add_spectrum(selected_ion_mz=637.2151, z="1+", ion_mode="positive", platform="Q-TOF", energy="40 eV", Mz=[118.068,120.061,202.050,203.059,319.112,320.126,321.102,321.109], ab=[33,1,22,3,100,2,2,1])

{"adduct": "[2M+H]+", "formula": "C16H18N2O3S", "smiles": "COc1ccc2c(O)c(C(=O)N3CCCSCC3)cnc2c1"}
